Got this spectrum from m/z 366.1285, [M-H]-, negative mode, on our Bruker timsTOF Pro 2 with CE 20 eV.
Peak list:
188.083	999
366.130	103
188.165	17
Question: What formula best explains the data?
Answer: C20H21N3O2S
Question: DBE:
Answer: 12
Question: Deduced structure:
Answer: CN(Cc1nc2ccccc2c(=O)[nH]1)C(=O)CSCCc1ccccc1
